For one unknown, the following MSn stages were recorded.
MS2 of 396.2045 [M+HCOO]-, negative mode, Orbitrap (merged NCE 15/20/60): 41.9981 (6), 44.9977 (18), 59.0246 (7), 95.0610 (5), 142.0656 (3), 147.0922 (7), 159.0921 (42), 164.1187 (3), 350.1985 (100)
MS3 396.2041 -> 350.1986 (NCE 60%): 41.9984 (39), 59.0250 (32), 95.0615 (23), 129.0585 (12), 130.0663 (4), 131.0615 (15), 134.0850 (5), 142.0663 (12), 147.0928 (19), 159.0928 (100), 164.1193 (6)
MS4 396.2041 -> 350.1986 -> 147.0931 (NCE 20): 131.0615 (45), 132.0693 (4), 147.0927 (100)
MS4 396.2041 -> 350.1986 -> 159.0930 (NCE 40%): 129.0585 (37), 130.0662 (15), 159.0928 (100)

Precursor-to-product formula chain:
C21H26N5O3- -(CH2O2)-> C20H24N5O- -(C11H13N3O)-> C9H11N2-
C21H26N5O3- -(CH2O2)-> C20H24N5O- -(C10H13N3O)-> C10H11N2-
formula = C20H25N5O
smiles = Cc1n[nH]c(C)c1C1CCCN1C(=O)NCCc1c[nH]c2ccccc12
